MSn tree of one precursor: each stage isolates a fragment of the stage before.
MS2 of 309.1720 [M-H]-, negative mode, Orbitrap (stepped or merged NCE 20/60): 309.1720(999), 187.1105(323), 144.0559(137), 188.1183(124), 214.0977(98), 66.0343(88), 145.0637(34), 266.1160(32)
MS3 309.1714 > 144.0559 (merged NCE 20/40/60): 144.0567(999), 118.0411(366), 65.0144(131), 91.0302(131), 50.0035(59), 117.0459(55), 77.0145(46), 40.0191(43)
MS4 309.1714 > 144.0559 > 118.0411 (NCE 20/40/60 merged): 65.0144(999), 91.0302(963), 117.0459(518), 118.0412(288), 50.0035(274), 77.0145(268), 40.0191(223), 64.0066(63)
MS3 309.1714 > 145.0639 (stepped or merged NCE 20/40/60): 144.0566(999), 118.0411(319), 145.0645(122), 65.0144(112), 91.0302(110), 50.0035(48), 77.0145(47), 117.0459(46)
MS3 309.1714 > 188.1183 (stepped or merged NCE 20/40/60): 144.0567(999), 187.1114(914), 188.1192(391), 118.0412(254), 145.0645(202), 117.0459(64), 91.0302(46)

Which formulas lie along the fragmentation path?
C18H21N4O- -(C10H15NO)-> C8H6N3- -(C2H2)-> C6H4N3-
C18H21N4O- -(C10H14NO)-> C8H7N3-
C18H21N4O- -(C7H7NO)-> C11H14N3-
formula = C18H22N4O
smiles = c1cccn1C(C)C(=O)Nc1ccc2nc(CC(C)C)[nH]c2c1
